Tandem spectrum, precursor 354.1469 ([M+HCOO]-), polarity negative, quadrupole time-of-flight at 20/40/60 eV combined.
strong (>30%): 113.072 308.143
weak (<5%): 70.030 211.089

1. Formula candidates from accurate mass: C15H20FN3O3 (-0.6 ppm), C11H16FN9O (+8.1 ppm), C13H17F2N7 (-8.6 ppm), C15H20F5N (-9.4 ppm); 27 CHNOPSFCl formulas within 10 ppm
2. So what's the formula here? C15H20FN3O3
3. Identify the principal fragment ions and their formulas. 308.143 C15H19FN3O3-; 113.072 C5H9N2O-; 70.030 C3H4NO-
4. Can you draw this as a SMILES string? COc1ccc(C(C)NC(=O)N2CCC(C(N)=O)C2)cc1F
